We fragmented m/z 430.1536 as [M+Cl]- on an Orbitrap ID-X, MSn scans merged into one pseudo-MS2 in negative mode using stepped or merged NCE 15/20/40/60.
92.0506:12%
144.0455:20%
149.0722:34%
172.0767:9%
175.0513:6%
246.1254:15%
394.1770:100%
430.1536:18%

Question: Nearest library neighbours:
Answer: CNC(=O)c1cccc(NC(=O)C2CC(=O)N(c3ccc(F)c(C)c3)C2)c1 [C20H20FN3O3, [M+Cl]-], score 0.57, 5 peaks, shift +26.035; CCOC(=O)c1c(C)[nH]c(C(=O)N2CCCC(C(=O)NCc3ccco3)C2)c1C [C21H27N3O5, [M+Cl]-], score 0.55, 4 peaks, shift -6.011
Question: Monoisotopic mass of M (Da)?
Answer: 395.1845
Question: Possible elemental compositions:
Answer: C12H23F2N9O4 (+0.2 ppm), C22H25N3O4 (-0.8 ppm), C11H27F2N5O8 (+3.6 ppm); 44 CHNOPSFCl formulas within 5 ppm
Question: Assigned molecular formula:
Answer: C22H25N3O4
Question: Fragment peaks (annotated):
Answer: 394.1770 C22H24N3O4-, 246.1254 C13H16N3O2-, 149.0722 C8H9N2O-, 144.0455 C9H6NO-, 92.0506 C6H6N-
Question: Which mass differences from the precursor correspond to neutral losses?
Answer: ClH (hydrogen chloride) to 394.1770
Question: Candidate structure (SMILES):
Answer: CCOc1ccccc1C(=O)N1CCCC1C(=O)Nc1cccc(C(=O)NC)c1
